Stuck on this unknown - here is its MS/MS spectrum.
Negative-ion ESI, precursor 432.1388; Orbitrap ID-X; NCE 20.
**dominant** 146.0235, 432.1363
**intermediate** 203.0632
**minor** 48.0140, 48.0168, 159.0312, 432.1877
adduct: [M-H]-
formula: C24H23N3O3S
smiles: Cc1ccc(-c2nc(NC(=O)C(C(C)C)N3C(=O)c4ccccc4C3=O)sc2C)cc1
name: 2-(1,3-dioxo-1,3-dihydro-2H-isoindol-2-yl)-3-methyl-N-[5-methyl-4-(4-methylphenyl)-1,3-thiazol-2-yl]butanamide
